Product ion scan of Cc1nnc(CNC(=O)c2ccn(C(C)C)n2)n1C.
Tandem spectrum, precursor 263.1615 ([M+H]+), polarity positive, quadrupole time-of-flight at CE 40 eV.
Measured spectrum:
95.024 [1.000] = C4H3N2O+
98.071 [0.062] = C4H8N3+
110.072 [0.280] = C5H8N3+
137.072 [0.377] = C7H9N2O+
CCS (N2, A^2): 166.9
